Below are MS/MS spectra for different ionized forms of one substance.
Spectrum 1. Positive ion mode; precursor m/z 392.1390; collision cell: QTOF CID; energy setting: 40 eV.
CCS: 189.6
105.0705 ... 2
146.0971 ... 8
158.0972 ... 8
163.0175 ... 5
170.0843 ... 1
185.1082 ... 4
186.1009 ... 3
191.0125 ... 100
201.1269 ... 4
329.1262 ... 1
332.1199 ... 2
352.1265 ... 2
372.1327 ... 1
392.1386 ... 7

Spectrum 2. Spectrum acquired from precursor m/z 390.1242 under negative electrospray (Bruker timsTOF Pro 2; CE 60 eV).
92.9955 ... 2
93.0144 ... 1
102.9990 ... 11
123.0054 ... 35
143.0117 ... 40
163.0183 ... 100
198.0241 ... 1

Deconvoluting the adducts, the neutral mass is 391.1317 from 392.1390 as [M+H]+, 391.1315 from 390.1242 as [M-H]-.
Formula:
C20H17F4N3O
Label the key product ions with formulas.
from the [M+H]+ precursor, 191.0125 C8H3F4O+; 186.1009 C11H12N3+
Candidate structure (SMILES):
c1(C(=O)Nc2cnn(-c3cc(C)ccc3C)c2C)ccc(F)cc1C(F)(F)F
